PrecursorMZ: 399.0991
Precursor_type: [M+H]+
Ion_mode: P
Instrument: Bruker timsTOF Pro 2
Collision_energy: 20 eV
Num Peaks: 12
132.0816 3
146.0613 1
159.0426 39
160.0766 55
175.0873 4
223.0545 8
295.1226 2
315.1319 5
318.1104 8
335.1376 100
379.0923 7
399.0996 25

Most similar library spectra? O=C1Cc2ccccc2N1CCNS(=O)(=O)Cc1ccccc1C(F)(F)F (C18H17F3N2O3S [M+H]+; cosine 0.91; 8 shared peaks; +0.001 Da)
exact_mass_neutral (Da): 398.0912
Predicted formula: C18H17F3N2O3S
Fragment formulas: 379.0923 C18H17F2N2O3S+, 159.0426 C8H6F3+
Report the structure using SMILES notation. O=C1Cc2ccccc2N1CCNS(=O)(=O)Cc1cccc(C(F)(F)F)c1
